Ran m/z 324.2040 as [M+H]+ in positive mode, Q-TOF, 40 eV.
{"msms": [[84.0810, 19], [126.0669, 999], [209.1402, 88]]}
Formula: C15H25N5O3
Smiles: CC(C)C(=O)NC1CCCCN(Cc2nn(C)c(=O)n2C)C1=O
